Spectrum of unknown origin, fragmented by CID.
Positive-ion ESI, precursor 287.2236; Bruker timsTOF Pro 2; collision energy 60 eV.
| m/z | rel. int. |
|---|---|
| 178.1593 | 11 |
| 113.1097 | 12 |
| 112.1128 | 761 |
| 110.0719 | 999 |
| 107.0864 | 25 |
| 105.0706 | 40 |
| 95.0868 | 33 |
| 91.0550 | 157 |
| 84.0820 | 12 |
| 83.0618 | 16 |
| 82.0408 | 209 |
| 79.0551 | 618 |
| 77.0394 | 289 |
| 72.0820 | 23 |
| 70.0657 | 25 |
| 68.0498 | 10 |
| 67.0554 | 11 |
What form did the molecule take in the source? [M+H]+. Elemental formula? C17H26N4. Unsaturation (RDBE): 7. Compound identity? ({bicyclo[2.2.1]hept-5-en-2-yl}methyl)(2-methyl-1-{5H,6H,7H-pyrrolo[2,1-c][1,2,4]triazol-3-yl}propyl)amine. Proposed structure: CC(C)C(NCC1CC2C=CC1C2)c1nnc2n1CCC2.
